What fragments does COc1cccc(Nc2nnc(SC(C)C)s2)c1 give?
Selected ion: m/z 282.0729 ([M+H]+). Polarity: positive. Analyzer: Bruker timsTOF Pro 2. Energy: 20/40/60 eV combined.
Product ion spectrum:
77.039  0.078
93.058  0.065
94.065  0.120
123.068  0.124
148.063  0.119
149.071  0.147
166.022  0.172
181.043  0.427
240.027  1.000
282.073  0.387
